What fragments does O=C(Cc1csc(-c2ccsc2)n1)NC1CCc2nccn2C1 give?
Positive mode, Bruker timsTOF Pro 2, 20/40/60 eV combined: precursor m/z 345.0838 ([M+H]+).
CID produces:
95.0609	9	C5H7N2+
106.0531	5	C6H6N2+
119.0607	10	C7H7N2+
121.0763	22	C7H9N2+
138.1037	10	C7H12N3+
164.0823	12	C8H10N3O+
179.9940	17	C8H6NS2+
345.0846	100	C16H17N4OS2+
